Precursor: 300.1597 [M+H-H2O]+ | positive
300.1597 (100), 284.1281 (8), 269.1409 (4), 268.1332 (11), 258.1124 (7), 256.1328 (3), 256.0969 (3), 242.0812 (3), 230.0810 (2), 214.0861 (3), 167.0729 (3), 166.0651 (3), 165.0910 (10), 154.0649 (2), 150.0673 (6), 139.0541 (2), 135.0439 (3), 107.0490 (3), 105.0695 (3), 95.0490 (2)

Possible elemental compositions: C18H23NO4 (+0.9 ppm), C11H20F5N5 (-2.8 ppm), C13H23F4NO3 (+5.0 ppm); 14 CHNOPSFCl formulas within 5 ppm. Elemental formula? C18H23NO4. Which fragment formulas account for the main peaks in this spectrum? 284.1281 C17H18NO3+; 268.1332 C17H18NO2+; 258.1124 C15H16NO3+; 165.0910 C10H13O2+; 150.0673 C9H10O2+. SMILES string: COc1ccc(CCN2C(=O)C3=C(CCCC3)C2O)cc1OC. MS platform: Orbitrap ID-X, MSn scans merged into one pseudo-MS2. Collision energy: merged NCE 20/40/60.
